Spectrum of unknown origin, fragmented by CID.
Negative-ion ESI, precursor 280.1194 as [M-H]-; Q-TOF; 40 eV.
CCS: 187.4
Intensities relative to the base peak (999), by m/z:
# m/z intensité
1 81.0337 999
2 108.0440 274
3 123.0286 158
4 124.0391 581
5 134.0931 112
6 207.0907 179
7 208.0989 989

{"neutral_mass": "281.1263", "precursor_ion": "C14H18NO5-", "fragments": "208.0989 C11H14NO3-; 207.0907 C11H13NO3-; 124.0391 C6H6NO2-; 108.0440 C6H6NO-; 81.0337 C5H5O-", "formula": "C14H19NO5", "rdbe": "6", "groups": "carboxylic acid, amide, furan", "smiles": "Cc1occc1C(=O)N(CCC(=O)O)CC1CCCO1"}
